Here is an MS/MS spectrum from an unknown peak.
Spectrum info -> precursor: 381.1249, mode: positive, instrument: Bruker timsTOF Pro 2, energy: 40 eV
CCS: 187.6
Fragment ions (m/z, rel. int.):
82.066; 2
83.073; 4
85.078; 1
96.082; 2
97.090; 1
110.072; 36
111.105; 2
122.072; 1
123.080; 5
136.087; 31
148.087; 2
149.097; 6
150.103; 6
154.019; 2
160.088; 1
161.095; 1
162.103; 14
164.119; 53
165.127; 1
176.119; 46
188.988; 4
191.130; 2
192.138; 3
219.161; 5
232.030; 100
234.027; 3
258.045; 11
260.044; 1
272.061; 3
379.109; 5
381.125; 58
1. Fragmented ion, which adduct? [M+H]+
2. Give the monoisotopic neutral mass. 380.1171
3. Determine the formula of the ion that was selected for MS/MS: C18H23Cl2N4O+
4. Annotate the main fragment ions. 258.045 C12H14Cl2NO+, 232.030 C10H12Cl2NO+, 219.161 C12H19N4+, 176.119 C10H14N3+, 162.103 C9H12N3+, 150.103 C8H12N3+, 136.087 C7H10N3+, 110.072 C5H8N3+
5. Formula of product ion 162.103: C9H12N3+
6. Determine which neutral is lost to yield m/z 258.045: C6H9N3
7. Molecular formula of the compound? C18H22Cl2N4O
8. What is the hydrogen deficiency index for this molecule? 9
9. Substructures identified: tertiary amine; benzene ring; piperidine; aryl chloride
10. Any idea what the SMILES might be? Clc1ccc(OCCN2CCCC(c3nnc4n3CCC4)C2)c(Cl)c1
11. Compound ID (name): 1-[2-(2,4-dichlorophenoxy)ethyl]-3-{5H,6H,7H-pyrrolo[2,1-c][1,2,4]triazol-3-yl}piperidine
